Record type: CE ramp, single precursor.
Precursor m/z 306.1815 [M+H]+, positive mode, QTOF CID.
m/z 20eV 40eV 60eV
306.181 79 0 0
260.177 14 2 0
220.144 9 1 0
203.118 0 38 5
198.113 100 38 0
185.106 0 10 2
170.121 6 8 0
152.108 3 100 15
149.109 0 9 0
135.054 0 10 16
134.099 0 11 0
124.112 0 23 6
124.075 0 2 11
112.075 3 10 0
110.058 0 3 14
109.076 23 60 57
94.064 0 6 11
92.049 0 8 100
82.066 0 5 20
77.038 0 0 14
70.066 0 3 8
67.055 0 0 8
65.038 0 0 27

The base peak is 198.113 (C10H16NO3+) when the collision energy is low and 92.049 (C6H6N+) when it is high.
Product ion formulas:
260.177 C15H22N3O+, 203.118 C12H15N2O+, 198.113 C10H16NO3+, 185.106 C12H13N2+, 152.108 C9H14NO+, 135.054 C7H7N2O+, 134.099 C9H12N+, 124.112 C8H14N+
Formula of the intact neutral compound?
C16H23N3O3
Assigned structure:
C(CC)(C(=O)O)N1CCC(C(=O)Nc2ccc(C)cn2)CC1
